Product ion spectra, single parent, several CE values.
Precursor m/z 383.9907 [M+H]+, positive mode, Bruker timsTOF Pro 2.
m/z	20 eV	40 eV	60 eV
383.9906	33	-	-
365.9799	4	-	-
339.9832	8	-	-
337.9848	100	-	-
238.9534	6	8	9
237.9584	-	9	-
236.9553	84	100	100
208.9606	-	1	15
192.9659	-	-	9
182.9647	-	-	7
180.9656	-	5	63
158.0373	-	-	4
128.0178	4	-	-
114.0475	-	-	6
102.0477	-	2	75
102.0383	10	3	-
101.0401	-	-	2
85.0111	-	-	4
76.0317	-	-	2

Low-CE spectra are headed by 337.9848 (C14H13BrNO2S+); high-CE spectra are headed by 236.9553 (C10H6BrO2+).
fragments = 337.9848 C14H13BrNO2S+; 236.9553 C10H6BrO2+; 208.9606 C9H6BrO+; 180.9656 C8H6Br+; 102.0477 C8H6+; 102.0383 C4H8NS+
formula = C15H14BrNO4S
smiles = Cc1c(C(=O)NC2(C(=O)O)CCSC2)oc2ccc(Br)cc12
